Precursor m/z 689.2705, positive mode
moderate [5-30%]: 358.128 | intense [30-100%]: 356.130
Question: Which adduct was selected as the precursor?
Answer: [2M+Na]+
Question: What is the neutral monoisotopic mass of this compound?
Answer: 333.1399
Question: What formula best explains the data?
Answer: C18H23NO3S
Question: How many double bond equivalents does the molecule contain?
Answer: 8
Question: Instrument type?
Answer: Bruker timsTOF Pro 2
Question: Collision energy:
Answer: 20/40/60 eV combined
Question: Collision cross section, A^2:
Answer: 259.9
